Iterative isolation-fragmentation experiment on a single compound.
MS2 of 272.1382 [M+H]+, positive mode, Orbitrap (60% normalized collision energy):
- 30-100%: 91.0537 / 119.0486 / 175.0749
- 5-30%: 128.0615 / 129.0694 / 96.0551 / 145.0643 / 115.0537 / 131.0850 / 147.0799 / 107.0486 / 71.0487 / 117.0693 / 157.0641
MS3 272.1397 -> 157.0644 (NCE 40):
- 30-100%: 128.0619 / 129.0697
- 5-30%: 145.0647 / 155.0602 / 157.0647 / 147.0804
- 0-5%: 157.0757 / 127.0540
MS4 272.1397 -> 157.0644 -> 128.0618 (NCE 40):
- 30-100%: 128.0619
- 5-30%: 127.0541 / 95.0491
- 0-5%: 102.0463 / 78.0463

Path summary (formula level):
C15H18N3O2+ -(C4H9N3O)-> C11H9O+ -(CHO)-> C10H8+
Formula: C15H17N3O2
Smiles: c1cc(C(=O)Nc2cnn(C)c2)cc(C2CCOC2)c1
